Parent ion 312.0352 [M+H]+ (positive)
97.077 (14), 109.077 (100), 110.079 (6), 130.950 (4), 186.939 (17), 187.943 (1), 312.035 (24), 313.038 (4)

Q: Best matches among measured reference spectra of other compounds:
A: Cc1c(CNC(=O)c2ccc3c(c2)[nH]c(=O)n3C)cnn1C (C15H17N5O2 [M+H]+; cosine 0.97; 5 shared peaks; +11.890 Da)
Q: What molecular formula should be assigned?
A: C12H14BrN3O2
Q: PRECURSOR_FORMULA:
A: C12H15BrN3O2+
Q: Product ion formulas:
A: 186.939 C6H4BrO2+; 130.950 C4H4Br+; 109.077 C6H9N2+; 97.077 C5H9N2+
Q: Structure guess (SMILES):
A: Cc1cc(Br)oc1C(=O)NCc1cnn(C)c1C
Q: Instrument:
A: Bruker timsTOF Pro 2
Q: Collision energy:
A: stepped 20/40/60 eV
Q: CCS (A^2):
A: 170.0
